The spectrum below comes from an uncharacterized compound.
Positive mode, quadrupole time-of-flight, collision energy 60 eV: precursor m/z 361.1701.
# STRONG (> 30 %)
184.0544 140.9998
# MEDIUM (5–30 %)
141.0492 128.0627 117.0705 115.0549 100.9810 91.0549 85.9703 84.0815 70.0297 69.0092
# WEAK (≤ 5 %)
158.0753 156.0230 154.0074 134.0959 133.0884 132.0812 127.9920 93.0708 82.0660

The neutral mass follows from [M+H]+ as 361.1701 - 1.0073 = 360.1628 Da.
Tolerance 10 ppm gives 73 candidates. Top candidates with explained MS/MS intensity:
C15H25FN4O3S -0.9 ppm, 100%
C18H24N4O2S +2.3 ppm, 100%
C16H29N2O3PS -2.3 ppm, 100%
Coverage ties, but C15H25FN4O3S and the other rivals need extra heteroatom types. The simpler C18H24N4O2S is right (+2.3 ppm; RDBE 9).
Going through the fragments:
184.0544 C7H10N3OS+, loss of C11H15NO
141.0492 C6H9N2S+, loss of C12H16N2O2
128.0627 C10H8+, loss of C8H17N4O2S
117.0705 C9H9+, loss of C9H16N4O2S
115.0549 C9H7+, loss of C9H18N4O2S
91.0549 C7H7+, loss of C11H18N4O2S
84.0815 C5H10N+, loss of C13H15N3O2S
70.0297 C3H4NO+, loss of C15H21N3OS
69.0092 C2HN2O+, loss of C16H24N2OS
Possible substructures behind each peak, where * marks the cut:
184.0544 *C(=O)Nc1nnc(CCCC)s1
141.0492 *c1nnc(CCCC)s1
117.0705 *CC(*)(C)c1ccccc1
115.0549 *CC(*)(C)c1ccccc1
Assigned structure CCCCc1nnc(NC(=O)N2CCOC(C)(c3ccccc3)C2)s1; molecular formula C18H24N4O2S.
